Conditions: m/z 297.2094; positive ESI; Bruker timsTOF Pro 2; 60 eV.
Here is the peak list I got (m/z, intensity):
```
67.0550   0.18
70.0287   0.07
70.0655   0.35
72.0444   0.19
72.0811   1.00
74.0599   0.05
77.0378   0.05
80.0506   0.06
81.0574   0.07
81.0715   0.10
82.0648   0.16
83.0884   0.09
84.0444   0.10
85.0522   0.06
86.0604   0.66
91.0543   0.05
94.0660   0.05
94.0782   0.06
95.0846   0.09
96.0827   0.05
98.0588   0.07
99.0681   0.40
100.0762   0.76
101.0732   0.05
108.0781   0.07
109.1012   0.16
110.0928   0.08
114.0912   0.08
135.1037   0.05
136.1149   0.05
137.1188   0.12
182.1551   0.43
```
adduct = [M+H]+
formula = C15H25FN4O
smiles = FCCn1ncnc1CN1CCOC(C2CCCCC2)C1
